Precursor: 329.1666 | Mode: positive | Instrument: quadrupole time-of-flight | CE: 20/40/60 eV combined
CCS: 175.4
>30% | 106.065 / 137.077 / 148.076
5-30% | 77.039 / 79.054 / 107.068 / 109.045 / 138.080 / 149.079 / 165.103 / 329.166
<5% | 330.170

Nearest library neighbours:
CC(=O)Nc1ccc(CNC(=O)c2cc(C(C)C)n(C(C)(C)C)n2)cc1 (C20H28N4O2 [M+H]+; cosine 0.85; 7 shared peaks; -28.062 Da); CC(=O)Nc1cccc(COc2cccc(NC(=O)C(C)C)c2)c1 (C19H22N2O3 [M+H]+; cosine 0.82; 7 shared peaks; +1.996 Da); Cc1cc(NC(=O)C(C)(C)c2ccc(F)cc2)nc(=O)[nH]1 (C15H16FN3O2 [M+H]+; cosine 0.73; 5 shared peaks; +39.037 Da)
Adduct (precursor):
[M+H]+
Anyone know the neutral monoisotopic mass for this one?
328.1587
From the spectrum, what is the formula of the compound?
C19H21FN2O2
Which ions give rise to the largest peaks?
137.077 C9H10F+, 109.045 C7H6F+, 106.065 C7H8N+, 79.054 C6H7+, 77.039 C6H5+
Elucidated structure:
CC(=O)Nc1cccc(CNC(=O)C(C)(C)c2ccccc2F)c1
